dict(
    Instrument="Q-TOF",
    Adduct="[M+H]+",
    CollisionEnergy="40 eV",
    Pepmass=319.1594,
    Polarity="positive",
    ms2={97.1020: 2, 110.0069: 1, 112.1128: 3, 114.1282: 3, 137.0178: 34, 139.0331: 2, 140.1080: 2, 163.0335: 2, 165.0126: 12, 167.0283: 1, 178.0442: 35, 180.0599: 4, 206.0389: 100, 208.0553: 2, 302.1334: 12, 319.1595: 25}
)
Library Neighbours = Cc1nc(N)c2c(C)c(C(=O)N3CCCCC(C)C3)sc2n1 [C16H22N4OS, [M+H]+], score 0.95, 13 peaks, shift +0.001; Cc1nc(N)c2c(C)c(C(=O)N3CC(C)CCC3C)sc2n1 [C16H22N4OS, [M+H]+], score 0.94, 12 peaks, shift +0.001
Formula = C16H22N4OS
Smiles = C1C(C)CC(C)CN1C(=O)c1sc2nc(C)nc(N)c2c1C
